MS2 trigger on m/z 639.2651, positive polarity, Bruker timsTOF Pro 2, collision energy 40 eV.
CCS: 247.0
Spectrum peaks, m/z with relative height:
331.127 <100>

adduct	[2M+Na]+
formula	C15H20N2O5
precursor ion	C30H40N4NaO10+
